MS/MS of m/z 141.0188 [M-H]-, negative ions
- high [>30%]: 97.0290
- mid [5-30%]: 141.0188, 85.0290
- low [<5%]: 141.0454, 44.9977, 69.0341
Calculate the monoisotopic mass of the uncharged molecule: 142.0266
Which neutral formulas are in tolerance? C4H8F2OS (-2.2 ppm), C6H6O4 (-3.7 ppm)
Proposed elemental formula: C6H6O4
Which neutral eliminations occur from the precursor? CO2 (carbon dioxide) to 97.0290
NP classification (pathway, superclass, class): Fatty acids > Fatty Acids and Conjugates
Identity: trans,trans-Muconic acid
Enter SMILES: O=C(O)C=CC=CC(=O)O
Family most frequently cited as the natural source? Nocardiaceae
Which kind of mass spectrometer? Orbitrap ID-X
Which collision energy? NCE 15/20/60 merged
